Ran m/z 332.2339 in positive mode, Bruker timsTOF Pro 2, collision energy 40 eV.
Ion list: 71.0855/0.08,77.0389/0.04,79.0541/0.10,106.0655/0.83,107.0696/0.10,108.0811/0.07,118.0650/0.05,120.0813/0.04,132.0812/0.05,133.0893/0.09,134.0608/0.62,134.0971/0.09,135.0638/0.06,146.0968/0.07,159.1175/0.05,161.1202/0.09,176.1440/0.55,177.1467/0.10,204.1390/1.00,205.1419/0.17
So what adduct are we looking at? [M+H]+. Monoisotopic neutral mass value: 331.2260. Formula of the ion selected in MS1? C19H30N3O2+. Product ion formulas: 204.1390 C13H18NO+; 176.1440 C12H18N+; 161.1202 C11H15N+; 134.0608 C8H8NO+; 106.0655 C7H8N+. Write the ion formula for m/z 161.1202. C11H15N+. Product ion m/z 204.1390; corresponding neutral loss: C6H12N2O. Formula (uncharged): C19H29N3O2. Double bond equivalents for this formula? 7. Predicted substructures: amide; lactam; aniline nitrogen; benzene ring. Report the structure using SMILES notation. Cc1c(NC(C)C(C)C)cccc1C(=O)NC1CCC(=O)N(C)C1.
